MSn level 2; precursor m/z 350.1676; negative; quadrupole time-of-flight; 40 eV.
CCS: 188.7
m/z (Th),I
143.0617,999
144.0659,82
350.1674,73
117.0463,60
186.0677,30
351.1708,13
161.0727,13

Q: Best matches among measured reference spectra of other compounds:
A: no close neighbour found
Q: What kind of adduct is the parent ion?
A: [M-H]-
Q: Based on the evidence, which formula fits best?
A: C21H22FN3O
Q: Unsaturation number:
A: 12
Q: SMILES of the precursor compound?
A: CC(NC(=O)C1(c2ccc(F)cc2)CCCC1)c1nc2ccccc2[nH]1
